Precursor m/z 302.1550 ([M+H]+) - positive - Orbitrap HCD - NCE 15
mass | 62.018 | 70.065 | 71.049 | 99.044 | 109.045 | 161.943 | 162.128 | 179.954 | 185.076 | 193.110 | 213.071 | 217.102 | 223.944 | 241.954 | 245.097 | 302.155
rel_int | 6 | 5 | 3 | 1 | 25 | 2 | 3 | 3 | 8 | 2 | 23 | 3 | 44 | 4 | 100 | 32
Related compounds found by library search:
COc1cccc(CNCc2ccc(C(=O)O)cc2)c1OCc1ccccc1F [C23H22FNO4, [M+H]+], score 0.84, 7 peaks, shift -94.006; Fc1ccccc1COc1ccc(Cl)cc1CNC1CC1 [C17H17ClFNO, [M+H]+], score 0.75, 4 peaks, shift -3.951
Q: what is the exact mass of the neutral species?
301.1478
Empirical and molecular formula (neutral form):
C18H20FNO2
Write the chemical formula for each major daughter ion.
245.097 C15H14FO2+; 213.071 C14H10FO+; 185.076 C13H10F+; 162.128 C11H16N+; 109.045 C7H6F+; 70.065 C4H8N+
What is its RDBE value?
9
Proposed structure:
COc1cccc(CNC2CC2)c1OCc1ccccc1F
